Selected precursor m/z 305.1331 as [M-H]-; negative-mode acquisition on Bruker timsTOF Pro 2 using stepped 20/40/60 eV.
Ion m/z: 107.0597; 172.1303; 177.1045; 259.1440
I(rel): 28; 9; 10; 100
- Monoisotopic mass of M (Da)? 306.1402
- Which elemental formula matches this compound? C16H22N2O2S
- What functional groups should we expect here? amide, thioether, benzene ring
- Annotated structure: Cc1ccc(SC2CCCC2)c(C(=O)NC(C)C(N)=O)c1
